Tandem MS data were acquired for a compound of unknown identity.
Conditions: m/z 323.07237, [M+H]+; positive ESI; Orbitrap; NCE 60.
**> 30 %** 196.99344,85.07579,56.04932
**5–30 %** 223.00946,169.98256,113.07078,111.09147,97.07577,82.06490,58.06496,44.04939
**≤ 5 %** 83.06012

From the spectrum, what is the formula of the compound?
C14H15ClN4OS
Functional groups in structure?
lactam; tertiary amine; aniline nitrogen; benzene ring; piperazine; thiazole; aryl chloride
Propose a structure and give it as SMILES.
O=C1CN(C2CN(c3nc4c(Cl)cccc4s3)C2)CCN1
